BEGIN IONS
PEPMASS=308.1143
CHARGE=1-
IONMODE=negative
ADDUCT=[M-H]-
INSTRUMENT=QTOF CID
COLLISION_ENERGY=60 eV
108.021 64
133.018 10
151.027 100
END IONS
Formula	C15H19NO6
Smiles	COc1ccc(O)c(C(=O)NCC2(C(=O)O)CCOCC2)c1
